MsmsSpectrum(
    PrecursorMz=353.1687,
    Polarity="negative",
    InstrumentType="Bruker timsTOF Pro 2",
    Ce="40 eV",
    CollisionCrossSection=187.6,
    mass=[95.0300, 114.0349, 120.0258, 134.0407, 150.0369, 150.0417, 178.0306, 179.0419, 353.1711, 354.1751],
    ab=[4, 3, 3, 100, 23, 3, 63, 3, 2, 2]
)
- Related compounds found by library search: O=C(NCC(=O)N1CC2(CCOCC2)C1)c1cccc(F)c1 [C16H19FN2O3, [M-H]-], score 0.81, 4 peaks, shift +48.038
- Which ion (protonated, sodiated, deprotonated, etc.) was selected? [M-H]-
- what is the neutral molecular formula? C21H23FN2O2
- Structural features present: amide, benzene ring, piperidine, aryl fluoride
- Proposed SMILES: O=C(NCC(=O)N1CCC(Cc2ccccc2)CC1)c1ccc(F)cc1
- What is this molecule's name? N-[2-(4-benzylpiperidin-1-yl)-2-oxoethyl]-4-fluorobenzamide
